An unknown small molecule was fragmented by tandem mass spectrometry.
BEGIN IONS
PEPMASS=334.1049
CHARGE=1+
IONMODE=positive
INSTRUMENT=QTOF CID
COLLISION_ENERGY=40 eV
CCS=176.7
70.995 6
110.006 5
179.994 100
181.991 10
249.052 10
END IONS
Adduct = [M+H]+
Formula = C16H19N3OS2
Groups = amide; tertiary amine; pyrrolidine; thiophene; thiazole
Smiles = O=C(NC1CC1)C1CCCN1Cc1csc(-c2ccsc2)n1
